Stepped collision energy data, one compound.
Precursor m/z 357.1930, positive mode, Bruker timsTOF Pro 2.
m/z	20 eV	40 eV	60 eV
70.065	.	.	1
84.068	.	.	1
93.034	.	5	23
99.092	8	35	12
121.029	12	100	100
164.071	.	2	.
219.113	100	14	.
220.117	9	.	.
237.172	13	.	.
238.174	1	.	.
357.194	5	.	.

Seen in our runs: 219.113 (C12H15N2O2+) tops the low-energy scan, 121.029 (C7H5O2+) tops the high-energy scan.
Question: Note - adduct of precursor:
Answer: [M+H]+
Question: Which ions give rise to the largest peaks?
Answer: 237.172 C12H21N4O+; 219.113 C12H15N2O2+; 121.029 C7H5O2+; 99.092 C5H11N2+; 93.034 C6H5O+
Question: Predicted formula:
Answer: C19H24N4O3
Question: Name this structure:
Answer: 4-{4-[(3-cyclopentyl-1,2,4-oxadiazol-5-yl)methyl]piperazine-1-carbonyl}phenol
Question: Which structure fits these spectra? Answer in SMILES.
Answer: O=C(c1ccc(O)cc1)N1CCN(Cc2nc(C3CCCC3)no2)CC1
